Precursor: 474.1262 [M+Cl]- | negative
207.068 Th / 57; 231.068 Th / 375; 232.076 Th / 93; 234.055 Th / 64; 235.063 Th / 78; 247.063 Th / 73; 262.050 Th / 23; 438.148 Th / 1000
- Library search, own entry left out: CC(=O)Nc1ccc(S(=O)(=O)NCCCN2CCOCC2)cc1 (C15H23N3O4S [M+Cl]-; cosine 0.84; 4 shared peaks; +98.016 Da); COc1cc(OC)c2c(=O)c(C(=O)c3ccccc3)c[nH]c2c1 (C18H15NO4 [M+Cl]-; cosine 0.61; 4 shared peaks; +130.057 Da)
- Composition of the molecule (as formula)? C23H25N3O4S
- What's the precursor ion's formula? C23H25ClN3O4S-
- Peak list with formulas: 438.148 C23H24N3O4S-
- Losses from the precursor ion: ClH (hydrogen chloride) to 438.148
- Groups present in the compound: tertiary amine; sulfonamide; benzene ring; pyridine; morpholine
- Identify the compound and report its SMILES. O=c1[nH]c2c(c3ccccc13)Cc1cc(S(=O)(=O)NCCCN3CCOCC3)ccc1-2
- Which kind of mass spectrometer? Orbitrap ID-X
- Which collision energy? merged NCE 15/20/60
